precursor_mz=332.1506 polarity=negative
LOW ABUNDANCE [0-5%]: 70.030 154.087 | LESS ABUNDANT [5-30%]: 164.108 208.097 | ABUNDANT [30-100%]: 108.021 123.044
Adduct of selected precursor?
[M-H]-
Formulas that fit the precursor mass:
C18H23NO5 (+0.8 ppm), C11H21ClFN9 (-4.1 ppm), C13H23F4NO4 (+4.7 ppm); 38 CHNOPSFCl formulas within 10 ppm
Molecular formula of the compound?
C18H23NO5
Annotate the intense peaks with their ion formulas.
208.097 C11H14NO3-, 164.108 C10H14NO-, 123.044 C7H7O2-, 108.021 C6H4O2-, 70.030 C3H4NO-
Substructures:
carboxylic acid; amide; methoxy; benzene ring; pyrrolidine
Connectivity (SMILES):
COc1ccccc1OCCC(=O)N1CC2CCCC2(C(=O)O)C1
MS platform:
Bruker timsTOF Pro 2
Which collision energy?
40 eV
Collision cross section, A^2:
194.0
